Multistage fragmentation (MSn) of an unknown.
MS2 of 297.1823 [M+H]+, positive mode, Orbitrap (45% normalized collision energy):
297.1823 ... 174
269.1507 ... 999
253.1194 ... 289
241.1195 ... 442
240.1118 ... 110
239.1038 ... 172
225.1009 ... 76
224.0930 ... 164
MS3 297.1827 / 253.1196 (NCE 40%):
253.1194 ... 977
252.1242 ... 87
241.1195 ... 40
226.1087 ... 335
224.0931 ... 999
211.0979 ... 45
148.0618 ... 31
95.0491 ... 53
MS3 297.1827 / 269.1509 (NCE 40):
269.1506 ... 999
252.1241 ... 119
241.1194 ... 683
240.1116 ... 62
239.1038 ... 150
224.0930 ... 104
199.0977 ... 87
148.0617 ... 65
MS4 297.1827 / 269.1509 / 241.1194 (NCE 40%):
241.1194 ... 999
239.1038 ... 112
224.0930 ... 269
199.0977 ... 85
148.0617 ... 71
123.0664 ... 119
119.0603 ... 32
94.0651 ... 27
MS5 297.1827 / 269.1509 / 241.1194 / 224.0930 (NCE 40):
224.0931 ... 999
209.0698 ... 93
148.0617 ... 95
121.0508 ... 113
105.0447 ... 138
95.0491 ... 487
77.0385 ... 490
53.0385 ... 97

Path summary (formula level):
C16H21N6+, minus C3H8 gives C13H13N6+
C16H21N6+, minus C2H4 gives C14H17N6+, minus C2H4 gives C12H13N6+, minus H3N gives C12H10N5+
formula	C16H20N6
smiles	CCN(CC)c1nc(Nc2ccccc2)c2cnn(C)c2n1
